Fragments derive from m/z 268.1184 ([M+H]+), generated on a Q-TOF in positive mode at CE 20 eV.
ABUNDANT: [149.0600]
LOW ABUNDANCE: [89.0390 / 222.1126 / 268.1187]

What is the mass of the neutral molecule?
267.1107
Which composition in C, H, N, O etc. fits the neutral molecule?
C13H17NO5
Which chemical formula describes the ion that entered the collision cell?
C13H18NO5+
Translate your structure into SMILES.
N(CC(C)(O)C(=O)O)C(=O)c1ccc(COC)cc1
